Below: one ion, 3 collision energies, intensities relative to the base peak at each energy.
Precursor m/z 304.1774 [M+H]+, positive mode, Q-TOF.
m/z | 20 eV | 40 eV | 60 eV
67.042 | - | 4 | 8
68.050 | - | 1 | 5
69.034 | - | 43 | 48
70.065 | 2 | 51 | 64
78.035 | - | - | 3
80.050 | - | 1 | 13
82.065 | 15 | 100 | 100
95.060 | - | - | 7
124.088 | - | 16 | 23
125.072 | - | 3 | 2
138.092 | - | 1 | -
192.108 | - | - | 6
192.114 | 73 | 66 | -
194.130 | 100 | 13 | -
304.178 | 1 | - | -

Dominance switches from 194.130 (C10H16N3O+) to 82.065 (C5H8N+) across the collision energy range.
1. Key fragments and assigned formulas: 194.130 C10H16N3O+, 192.114 C10H14N3O+, 124.088 C6H10N3+, 82.065 C5H8N+, 80.050 C5H6N+, 70.065 C4H8N+
2. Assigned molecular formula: C15H21N5O2
3. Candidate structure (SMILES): C(c1nnc(C(C)C)o1)N1CCCC1c1noc(C2CC2)n1
